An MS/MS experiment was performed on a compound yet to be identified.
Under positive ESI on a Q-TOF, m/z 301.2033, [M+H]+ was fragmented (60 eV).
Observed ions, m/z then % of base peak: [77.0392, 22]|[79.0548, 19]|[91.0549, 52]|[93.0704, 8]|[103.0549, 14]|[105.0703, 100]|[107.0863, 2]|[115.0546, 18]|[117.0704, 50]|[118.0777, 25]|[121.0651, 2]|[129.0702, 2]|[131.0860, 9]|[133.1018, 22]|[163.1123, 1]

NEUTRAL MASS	300.1950
PRECURSOR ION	C17H25N4O+
FRAGMENTS	117.0704 C9H9+, 105.0703 C8H9+, 91.0549 C7H7+
DIAGNOSTIC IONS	91.0549 = benzyl/tropylium; 77.0392 = phenyl
FORMULA	C17H24N4O
RDBE	8
GROUPS	methoxy; tertiary amine; benzene ring; pyrrolidine
SMILES	COc1ccc(C(C)C)cc1CN1CCCC1c1ncn[nH]1
